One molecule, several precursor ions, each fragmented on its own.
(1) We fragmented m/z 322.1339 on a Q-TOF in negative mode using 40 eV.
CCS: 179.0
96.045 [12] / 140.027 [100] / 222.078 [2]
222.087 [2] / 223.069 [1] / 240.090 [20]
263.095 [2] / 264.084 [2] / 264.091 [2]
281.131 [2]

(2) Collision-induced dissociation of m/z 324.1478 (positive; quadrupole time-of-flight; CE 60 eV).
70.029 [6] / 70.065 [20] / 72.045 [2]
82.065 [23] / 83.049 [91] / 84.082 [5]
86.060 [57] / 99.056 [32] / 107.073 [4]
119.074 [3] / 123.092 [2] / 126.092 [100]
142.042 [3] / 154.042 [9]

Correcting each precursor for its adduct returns 323.1412 from 322.1339 as [M-H]-; 323.1405 from 324.1478 as [M+H]+.
- Molecular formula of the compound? C16H22ClN3O2
- Top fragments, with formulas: from the [M+H]+ precursor, 126.092 C7H12NO+, 99.056 C4H7N2O+, 86.060 C4H8NO+, 83.049 C5H7O+, 82.065 C5H8N+
- Best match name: N-(4-chloro-2-methylphenyl)-2-(7,7-dimethyl-5-oxo-1,4-diazepan-1-yl)acetamide
- Annotation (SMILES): c1cc(NC(=O)CN2CCNC(=O)CC2(C)C)c(C)cc1Cl
